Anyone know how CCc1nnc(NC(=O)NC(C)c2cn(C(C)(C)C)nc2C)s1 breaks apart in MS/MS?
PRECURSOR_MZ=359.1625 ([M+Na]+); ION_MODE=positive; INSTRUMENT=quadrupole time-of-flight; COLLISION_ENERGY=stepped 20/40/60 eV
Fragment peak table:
[[109.076,100][C6H9N2+]  [152.027,27]  [160.112,4]  [161.097,2]  [165.139,7][C10H17N2+]  [166.133,2]  [178.005,17][C5H5N3NaOS+]  [178.011,4]  [187.118,9]  [187.125,11]  [195.032,35][C5H8N4NaOS+]  [203.119,2]  [221.048,2][C7H10N4NaOS+]  [359.162,81][C15H24N6NaOS+]]
